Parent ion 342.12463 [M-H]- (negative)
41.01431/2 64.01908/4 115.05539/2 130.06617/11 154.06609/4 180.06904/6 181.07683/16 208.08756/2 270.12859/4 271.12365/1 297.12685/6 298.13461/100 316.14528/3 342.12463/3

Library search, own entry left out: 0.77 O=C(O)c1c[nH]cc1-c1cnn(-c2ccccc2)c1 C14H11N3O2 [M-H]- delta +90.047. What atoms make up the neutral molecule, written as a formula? C21H17N3O2. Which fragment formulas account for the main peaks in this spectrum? 298.13461 C20H16N3-; 297.12685 C20H15N3-. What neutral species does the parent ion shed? CO2 (carbon dioxide) to 298.13461. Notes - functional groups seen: carboxylic acid, benzene ring, pyridine, pyrazole. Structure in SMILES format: Cc1ccc(-c2cc(C(=O)O)c3c(-c4ccc(C)cc4)[nH]nc3n2)cc1. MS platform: Orbitrap ID-X, MSn scans merged into one pseudo-MS2. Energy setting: merged NCE 15/20/40/60.
